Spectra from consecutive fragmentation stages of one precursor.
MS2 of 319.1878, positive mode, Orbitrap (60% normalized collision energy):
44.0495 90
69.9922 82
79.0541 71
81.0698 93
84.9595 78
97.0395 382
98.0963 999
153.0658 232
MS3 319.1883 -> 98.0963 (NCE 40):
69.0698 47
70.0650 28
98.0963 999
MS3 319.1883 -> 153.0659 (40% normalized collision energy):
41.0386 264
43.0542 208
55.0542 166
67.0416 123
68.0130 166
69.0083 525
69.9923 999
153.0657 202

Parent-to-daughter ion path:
C15H23N6O2+ -(C9H11N5O2)-> C6H12N+
C15H23N6O2+ -(C8H14N4)-> C7H9N2O2+
ADDUCT: [M+H]+
FORMULA: C15H22N6O2
SMILES: c1cnnn1CC1CCN(C(=O)Nc2cc(C(C)C)on2)CC1
